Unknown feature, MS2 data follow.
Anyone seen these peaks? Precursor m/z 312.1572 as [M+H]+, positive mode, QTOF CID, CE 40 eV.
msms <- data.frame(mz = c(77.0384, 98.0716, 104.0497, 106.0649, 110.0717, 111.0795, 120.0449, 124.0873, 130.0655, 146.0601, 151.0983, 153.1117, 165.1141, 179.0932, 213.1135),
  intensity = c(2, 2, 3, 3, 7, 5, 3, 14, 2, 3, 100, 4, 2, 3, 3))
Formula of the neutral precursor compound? C15H17N7O
Proposed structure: CCc1nnc2n1CCN(C(=O)Cn1nnc3ccccc31)C2
